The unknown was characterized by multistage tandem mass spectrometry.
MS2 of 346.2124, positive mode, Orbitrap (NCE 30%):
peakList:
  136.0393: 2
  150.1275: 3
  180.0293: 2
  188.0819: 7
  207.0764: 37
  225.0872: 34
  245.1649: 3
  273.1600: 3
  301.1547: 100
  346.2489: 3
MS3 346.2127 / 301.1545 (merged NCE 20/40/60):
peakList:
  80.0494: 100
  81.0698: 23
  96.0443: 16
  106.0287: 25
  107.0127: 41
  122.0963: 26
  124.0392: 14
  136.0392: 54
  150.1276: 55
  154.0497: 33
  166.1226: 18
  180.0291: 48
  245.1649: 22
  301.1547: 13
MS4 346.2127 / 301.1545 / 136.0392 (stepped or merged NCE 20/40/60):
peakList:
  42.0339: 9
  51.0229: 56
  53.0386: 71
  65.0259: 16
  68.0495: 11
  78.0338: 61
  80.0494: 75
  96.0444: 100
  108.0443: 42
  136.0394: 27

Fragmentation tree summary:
C19H28N3O3+, minus C2H7N gives C17H21N2O3+, minus C10H15NO gives C7H6NO2+
ADDUCT	[M+H]+
FORMULA	C19H27N3O3
SMILES	CN(C)C(=O)Cn1cccc(C(=O)N2CCCC(C3CCC3)C2)c1=O
